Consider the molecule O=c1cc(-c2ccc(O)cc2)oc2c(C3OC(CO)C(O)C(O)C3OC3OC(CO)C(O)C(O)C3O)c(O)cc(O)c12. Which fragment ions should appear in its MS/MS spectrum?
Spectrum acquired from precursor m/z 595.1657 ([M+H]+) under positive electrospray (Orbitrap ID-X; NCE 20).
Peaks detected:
433.1133:999 415.1030:534 313.0710:497 367.0814:309 337.0709:233 397.0924:199 379.0819:107 283.0610:62
